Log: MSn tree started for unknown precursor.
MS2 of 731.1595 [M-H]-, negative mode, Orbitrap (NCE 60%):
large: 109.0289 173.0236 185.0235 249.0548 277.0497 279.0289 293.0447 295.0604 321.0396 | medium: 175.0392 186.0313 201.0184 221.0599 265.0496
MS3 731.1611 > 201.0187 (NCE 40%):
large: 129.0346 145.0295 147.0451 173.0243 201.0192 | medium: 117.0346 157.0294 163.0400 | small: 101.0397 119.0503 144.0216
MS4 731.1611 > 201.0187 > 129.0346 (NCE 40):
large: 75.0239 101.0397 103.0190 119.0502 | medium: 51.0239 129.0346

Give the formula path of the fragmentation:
C37H31O16- -(C26H26O12)-> C11H5O4- -(C2O3)-> C9H5O-
{"formula": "C37H32O16", "name": "9'-Methyl lithospermate B", "smiles": "COC(=O)C(Cc1ccc(O)c(O)c1)OC(=O)C=Cc1ccc(O)c2c1C(C(=O)OC(Cc1ccc(O)c(O)c1)C(=O)O)C(c1ccc(O)c(O)c1)O2"}
